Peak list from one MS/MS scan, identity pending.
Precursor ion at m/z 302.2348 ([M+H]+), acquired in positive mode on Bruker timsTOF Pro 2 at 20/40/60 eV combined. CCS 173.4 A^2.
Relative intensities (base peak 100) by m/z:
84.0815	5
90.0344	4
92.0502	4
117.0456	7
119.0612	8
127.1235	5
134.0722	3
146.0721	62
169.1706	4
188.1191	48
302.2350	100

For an [M+H]+ ion, the uncharged species has mass 302.2348 - 1.0073 = 301.2275 Da.
The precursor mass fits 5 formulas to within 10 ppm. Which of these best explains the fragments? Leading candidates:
C14H28FN5O -0.9 ppm, 9%
C17H27N5 +2.9 ppm, 100%
C16H32ClN3 -3.2 ppm, 9%
C16H31NO4 +7.4 ppm, 3%
C14H31N5S -8.3 ppm, 9%
The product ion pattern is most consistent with C17H27N5 (mass error +2.9 ppm, RDBE 7).
Major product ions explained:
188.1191 C11H14N3+, loss of C6H14N2
169.1706 C10H21N2+, loss of C7H7N3
146.0721 C8H8N3+, loss of C9H20N2
127.1235 C7H15N2+, loss of C10H13N3
119.0612 C7H7N2+, loss of C10H21N3
117.0456 C7H5N2+, loss of C10H23N3
92.0502 C6H6N+, loss of C11H22N4
90.0344 C6H4N+, loss of C11H24N4
84.0815 C5H10N+, loss of C12H18N4
Each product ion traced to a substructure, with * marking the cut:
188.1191 *CC(C)CNc1nc(C)ccc1C#N
169.1706 *CC(C)CN1CCN(CC)CC1
146.0721 *CNc1nc(C)ccc1C#N
127.1235 *CN1CCN(CC)CC1
Annotated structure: 2-({2-[(4-ethylpiperazin-1-yl)methyl]propyl}amino)-6-methylpyridine-3-carbonitrile (C17H27N5), CCN1CCN(CC(C)CNc2nc(C)ccc2C#N)CC1
